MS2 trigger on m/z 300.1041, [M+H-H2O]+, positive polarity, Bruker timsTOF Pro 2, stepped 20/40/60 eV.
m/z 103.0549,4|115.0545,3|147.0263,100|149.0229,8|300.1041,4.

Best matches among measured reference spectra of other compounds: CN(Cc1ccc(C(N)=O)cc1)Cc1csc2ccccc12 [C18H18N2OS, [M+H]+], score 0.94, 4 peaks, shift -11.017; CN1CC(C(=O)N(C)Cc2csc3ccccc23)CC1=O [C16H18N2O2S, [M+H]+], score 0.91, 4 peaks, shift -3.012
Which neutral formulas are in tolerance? C11H24ClNO5S (+3.2 ppm), C17H19NO3S (-3.7 ppm), C15H18F3NOS (+4.0 ppm), C12H22F3NOS2 (-6.6 ppm), C8H20ClN5O6 (-8.9 ppm); 50 CHNOPSFCl formulas within 10 ppm
Empirical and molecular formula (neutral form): C17H19NO3S
Major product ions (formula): 147.0263 C9H7S+
Annotated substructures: carboxylic acid; amide; benzene ring; thiophene
Proposed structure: CN(Cc1csc2ccccc12)C(=O)C1CCC(C(=O)O)C1
